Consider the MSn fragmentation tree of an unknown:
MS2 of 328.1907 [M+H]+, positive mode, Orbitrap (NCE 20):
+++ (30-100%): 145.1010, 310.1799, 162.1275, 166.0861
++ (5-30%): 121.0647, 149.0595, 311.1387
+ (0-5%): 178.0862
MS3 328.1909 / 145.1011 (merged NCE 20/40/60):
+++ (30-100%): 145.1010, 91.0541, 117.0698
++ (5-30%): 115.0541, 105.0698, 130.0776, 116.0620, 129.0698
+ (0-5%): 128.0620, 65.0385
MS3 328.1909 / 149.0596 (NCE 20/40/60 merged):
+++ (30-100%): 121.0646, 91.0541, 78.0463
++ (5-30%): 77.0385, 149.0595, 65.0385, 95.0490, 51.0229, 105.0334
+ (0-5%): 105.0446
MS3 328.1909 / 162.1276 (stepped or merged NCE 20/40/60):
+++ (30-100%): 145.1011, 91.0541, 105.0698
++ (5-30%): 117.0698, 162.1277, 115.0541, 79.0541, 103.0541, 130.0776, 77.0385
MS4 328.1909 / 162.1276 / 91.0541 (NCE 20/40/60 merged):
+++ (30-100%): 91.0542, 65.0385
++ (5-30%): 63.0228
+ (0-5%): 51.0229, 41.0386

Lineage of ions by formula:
C20H26NO3+, minus C9H13NO3 gives C11H13+
C20H26NO3+, minus C11H17NO gives C9H9O2+
C20H26NO3+, minus C9H10O3 gives C11H16N+, minus C4H9N gives C7H7+
Formula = C20H25NO3
Smiles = COc1cccc(CC(=O)NCC(C)(O)CCc2ccccc2)c1
